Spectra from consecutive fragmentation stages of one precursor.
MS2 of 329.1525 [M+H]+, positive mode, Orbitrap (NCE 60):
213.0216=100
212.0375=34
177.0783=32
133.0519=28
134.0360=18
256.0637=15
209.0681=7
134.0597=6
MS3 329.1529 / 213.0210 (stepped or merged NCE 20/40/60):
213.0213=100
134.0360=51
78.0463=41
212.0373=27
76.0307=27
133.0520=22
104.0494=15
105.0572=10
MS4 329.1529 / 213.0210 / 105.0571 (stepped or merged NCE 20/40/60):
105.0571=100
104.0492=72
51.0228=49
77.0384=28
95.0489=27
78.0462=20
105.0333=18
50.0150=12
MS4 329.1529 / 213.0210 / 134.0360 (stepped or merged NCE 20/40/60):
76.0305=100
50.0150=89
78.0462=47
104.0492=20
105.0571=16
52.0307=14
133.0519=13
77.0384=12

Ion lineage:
C15H25N2O4S+, minus C6H16N2 gives C9H9O4S+, minus CH3O2S gives C8H6O2+
Formula: C15H24N2O4S
Smiles: CCN(CC)CCNC(=O)c1cc(S(C)(=O)=O)ccc1OC
Name: tiapride
